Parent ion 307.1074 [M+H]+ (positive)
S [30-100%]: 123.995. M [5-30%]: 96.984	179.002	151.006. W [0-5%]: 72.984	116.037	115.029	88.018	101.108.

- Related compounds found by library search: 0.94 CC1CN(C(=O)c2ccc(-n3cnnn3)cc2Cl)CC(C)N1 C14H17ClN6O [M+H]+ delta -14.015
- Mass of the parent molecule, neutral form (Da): 306.0996
- What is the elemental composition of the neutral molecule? C13H15ClN6O
- Elemental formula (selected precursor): C13H16ClN6O+
- Assigned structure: O=C(c1ccc(-n2cnnn2)cc1Cl)N1CCCNCC1
- Instrument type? Bruker timsTOF Pro 2
- Which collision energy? 60 eV
- CCS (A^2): 198.7
